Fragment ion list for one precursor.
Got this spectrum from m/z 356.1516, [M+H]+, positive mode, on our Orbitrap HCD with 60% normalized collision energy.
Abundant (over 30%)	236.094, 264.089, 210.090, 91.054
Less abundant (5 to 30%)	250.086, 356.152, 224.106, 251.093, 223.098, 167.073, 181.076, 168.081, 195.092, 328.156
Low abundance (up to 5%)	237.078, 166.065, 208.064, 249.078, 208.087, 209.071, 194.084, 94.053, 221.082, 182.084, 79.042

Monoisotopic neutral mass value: 355.1433. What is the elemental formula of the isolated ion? C21H18N5O+. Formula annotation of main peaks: 264.089 C14H10N5O+, 236.094 C13H10N5+, 91.054 C7H7+. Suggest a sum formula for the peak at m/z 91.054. C7H7+. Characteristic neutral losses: C7H8 (toluene) to 264.089. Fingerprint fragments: 91.054 = benzyl/tropylium. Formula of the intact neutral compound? C21H17N5O. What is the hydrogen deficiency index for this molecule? 16. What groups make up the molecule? urea, benzene ring, pyridine, pyrazole. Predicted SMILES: C1(=O)Nc2cc3[nH]nc(-c4ccncc4)c3cc2CN1Cc1ccccc1.
